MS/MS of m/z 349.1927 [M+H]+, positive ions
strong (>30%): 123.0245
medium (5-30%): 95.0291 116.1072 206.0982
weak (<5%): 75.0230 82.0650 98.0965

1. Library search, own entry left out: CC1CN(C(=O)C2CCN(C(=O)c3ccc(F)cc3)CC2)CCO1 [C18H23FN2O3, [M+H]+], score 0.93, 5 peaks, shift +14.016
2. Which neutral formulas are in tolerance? C11H27ClF2N6O2 (+0.6 ppm), C14H28F4N2OS (-1.2 ppm), C19H25FN2O3 (+1.4 ppm), C15H21FN8O (+9.2 ppm); 40 CHNOPSFCl formulas within 10 ppm
3. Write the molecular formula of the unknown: C19H25FN2O3
4. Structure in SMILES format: CC1CN(C(=O)C2CCN(C(=O)c3ccc(F)cc3)CC2)CC(C)O1
5. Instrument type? Bruker timsTOF Pro 2
6. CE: 40 eV
7. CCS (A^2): 185.3
